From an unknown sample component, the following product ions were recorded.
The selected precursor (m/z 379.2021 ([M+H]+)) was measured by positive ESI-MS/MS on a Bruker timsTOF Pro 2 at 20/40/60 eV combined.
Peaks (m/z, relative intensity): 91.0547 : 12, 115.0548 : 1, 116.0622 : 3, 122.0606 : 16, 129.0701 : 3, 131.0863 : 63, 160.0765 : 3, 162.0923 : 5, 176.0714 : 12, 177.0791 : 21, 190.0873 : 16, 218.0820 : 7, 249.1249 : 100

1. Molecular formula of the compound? C23H26N2O3
2. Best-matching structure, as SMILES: CN(C(=O)COc1ccc(N2CCCC2=O)cc1)C1CCCc2ccccc21
